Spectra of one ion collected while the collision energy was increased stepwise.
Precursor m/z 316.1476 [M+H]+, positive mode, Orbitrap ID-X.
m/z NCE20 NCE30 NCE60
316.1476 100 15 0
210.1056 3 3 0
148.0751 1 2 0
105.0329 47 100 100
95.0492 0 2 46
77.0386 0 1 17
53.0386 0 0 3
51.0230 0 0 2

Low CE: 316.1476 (C17H22N3OS+) most intense. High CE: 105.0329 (C7H5O+) most intense.
Annotate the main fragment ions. 105.0329 C7H5O+, 77.0386 C6H5+
Provide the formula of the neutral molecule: C17H21N3OS
Canonical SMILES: CC(C)c1cnc(N2CCN(C(=O)c3ccccc3)CC2)s1
